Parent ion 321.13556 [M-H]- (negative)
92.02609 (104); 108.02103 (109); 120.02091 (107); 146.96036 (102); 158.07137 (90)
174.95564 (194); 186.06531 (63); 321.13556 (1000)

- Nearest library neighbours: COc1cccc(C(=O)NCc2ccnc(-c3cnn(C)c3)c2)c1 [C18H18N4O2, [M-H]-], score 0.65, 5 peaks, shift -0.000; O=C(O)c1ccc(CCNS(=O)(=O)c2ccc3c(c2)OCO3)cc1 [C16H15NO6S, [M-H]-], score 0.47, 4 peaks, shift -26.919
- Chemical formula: C18H18N4O2
- Elucidated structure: COc1ccc(C(=O)NCc2cncc(-c3cnn(C)c3)c2)cc1
- MS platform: Orbitrap ID-X
- Energy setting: stepped or merged NCE 20/45/60
